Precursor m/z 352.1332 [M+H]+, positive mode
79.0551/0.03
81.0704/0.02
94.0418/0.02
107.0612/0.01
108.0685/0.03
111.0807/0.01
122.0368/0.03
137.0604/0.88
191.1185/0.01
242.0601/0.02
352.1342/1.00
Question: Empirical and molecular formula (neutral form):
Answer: C16H21N3O4S
Question: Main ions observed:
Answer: 137.0604 C8H9O2+, 108.0685 C6H8N2+
Question: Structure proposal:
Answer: c1(C)cc(CC)oc1C(=O)N1CCS(=O)(=O)CC1c1cnn(C)c1
Question: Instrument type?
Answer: Bruker timsTOF Pro 2
Question: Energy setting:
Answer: stepped 20/40/60 eV
Question: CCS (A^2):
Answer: 186.0
